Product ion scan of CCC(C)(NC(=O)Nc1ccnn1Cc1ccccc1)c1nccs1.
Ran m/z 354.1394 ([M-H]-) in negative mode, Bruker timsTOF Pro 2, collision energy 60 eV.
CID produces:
strong (>30%): 81.034
medium (5-30%): 170.071 131.061 94.042
weak (<5%): 172.088
CCS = 186.2
